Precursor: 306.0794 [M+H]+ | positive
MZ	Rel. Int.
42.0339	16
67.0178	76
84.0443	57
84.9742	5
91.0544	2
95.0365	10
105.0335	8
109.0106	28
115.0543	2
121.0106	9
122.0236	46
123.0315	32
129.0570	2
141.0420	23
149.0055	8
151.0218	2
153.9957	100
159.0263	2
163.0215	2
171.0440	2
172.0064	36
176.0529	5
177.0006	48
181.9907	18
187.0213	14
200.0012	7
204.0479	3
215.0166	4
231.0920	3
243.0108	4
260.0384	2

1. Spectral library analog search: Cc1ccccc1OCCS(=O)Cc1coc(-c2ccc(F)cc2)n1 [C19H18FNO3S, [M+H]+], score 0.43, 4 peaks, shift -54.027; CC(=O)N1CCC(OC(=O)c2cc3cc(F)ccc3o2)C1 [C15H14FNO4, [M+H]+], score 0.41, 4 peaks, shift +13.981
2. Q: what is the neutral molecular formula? C15H15NO4S
3. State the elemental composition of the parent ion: C15H16NO4S+
4. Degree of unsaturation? 9
5. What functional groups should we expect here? ester, benzene ring, pyridine
6. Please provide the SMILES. CCOC(=O)c1c(C)[nH]c(=O)c(Sc2ccccc2)c1O
7. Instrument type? Orbitrap ID-X
8. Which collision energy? NCE 60%
